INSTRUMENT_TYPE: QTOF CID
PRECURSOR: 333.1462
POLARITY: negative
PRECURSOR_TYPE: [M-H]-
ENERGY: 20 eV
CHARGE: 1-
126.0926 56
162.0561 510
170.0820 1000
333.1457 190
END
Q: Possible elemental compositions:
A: C17H28ClFOS (+0.4 ppm), C17H22N2O5 (+1.8 ppm), C20H27ClS (+3.8 ppm), C15H27FN2OS2 (-4.2 ppm), C10H22F4N6S (-8.4 ppm); 49 CHNOPSFCl formulas within 10 ppm
Q: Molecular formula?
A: C17H22N2O5
Q: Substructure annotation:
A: carboxylic acid; amide; lactam; benzene ring
Q: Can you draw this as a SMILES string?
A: CC1Oc2ccccc2N(CCC(=O)NC(C(=O)O)C(C)C)C1=O
